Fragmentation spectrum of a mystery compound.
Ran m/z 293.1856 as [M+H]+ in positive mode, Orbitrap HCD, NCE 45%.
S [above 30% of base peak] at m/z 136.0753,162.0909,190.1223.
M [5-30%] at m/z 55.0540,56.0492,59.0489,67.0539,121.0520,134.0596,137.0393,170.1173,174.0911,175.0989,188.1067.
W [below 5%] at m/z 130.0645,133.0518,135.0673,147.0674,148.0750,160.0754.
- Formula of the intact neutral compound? C16H24N2O3
- Proposed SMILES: COc1ccccc1N1CCC(NC(=O)C(C)OC)CC1
